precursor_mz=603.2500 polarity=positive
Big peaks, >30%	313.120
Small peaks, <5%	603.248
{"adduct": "[2M+Na]+", "formula": "C12H22N2O4S", "rdbe": "3", "instrument": "Bruker timsTOF Pro 2", "collision_energy": "20 eV", "ccs": "226.2"}
